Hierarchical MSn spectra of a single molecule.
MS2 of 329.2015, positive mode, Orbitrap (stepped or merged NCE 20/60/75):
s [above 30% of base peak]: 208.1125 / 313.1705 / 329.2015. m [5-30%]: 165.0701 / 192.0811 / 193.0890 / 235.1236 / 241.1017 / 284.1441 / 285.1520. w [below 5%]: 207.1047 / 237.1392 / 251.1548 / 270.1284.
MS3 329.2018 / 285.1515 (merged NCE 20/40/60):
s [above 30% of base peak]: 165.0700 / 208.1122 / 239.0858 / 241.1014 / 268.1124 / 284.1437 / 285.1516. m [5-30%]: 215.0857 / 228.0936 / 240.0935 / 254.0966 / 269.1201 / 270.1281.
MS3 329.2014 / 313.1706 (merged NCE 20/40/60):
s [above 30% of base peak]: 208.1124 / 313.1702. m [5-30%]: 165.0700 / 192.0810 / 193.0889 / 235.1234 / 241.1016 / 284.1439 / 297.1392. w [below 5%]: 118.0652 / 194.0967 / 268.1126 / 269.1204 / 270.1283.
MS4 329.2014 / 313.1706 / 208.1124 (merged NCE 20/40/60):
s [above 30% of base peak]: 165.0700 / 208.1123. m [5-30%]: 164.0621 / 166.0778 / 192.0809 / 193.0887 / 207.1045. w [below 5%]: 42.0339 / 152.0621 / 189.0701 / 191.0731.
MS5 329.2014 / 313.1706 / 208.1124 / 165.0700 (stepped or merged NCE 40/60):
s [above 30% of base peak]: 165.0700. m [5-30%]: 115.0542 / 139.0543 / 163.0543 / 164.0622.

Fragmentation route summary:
C23H25N2+, minus C2H6N gives C21H19N+
C23H25N2+, minus CH4 gives C22H21N2+, minus C7H7N gives C15H14N+, minus C2H5N gives C13H9+
Adduct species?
[M]+
What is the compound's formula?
C23H25N2+
Q: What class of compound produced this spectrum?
Benzene and substituted derivatives / Diphenylmethanes
What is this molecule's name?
Malachite green cation
Structure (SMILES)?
CN(C)c1ccc(C(=C2C=CC(=[N+](C)C)C=C2)c2ccccc2)cc1
